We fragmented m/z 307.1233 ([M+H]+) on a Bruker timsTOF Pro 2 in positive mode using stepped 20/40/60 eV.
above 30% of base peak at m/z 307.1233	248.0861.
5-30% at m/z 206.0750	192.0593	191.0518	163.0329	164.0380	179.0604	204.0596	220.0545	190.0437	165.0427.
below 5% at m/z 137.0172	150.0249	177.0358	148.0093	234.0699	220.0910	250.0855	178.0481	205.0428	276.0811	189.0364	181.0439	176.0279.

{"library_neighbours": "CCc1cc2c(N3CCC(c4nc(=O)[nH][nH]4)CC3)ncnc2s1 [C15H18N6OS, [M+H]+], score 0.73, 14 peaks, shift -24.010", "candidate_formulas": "C15H24Cl2O2 (+2.2 ppm), C14H18N4O2S (+3.2 ppm), C13H20ClFN2O3 (+4.5 ppm), C16H16F2N2O2 (-6.4 ppm); 43 CHNOPSFCl formulas within 10 ppm", "formula": "C14H18N4O2S", "fragments": "248.0861 C12H14N3OS+, 206.0750 C10H12N3S+, 192.0593 C9H10N3S+", "groups": "amide; morpholine; thiophene; pyrimidine", "smiles": "CCc1cc2c(N3CCOC(C(=O)NC)C3)ncnc2s1"}
